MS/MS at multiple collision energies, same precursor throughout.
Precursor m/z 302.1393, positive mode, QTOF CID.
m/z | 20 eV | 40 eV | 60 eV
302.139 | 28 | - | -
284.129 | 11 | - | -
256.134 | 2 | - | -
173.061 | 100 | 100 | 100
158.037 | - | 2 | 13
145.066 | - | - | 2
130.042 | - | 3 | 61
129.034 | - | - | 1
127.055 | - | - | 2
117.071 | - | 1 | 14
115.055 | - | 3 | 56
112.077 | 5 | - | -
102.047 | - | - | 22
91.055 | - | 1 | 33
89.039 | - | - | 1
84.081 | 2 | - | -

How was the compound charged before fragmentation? [M+H]+
Exercise: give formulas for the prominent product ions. 284.129 C17H18NO3+, 173.061 C11H9O2+, 158.037 C10H6O2+, 130.042 C9H6O+, 117.071 C9H9+, 115.055 C9H7+, 102.047 C8H6+, 91.055 C7H7+
Formula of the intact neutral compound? C17H19NO4
2D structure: CCc1ccc2occ(C(=O)N3CCCC(C(=O)O)C3)c2c1
